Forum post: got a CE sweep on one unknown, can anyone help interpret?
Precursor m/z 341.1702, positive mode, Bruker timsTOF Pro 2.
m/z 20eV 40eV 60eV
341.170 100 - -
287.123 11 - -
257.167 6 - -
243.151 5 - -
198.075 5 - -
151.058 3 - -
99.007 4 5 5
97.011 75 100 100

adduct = [M+H]+
fragments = 287.123 C13H20FN2O2S+
formula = C17H25FN2O2S
smiles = CC(OCC1CC1)C(=O)NCC1CC(F)CN1Cc1cccs1
